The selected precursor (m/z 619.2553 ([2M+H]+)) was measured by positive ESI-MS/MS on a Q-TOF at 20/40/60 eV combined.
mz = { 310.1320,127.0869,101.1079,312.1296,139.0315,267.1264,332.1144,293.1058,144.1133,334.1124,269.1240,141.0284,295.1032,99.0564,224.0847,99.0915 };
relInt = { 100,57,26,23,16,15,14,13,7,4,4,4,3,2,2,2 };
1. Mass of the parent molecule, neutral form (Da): 309.1244
2. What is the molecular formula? C15H20ClN3O2
3. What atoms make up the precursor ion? C30H41Cl2N6O4+
4. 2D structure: Cc1cccc(CC(=O)N2CCCN(C(N)=O)CC2)c1Cl
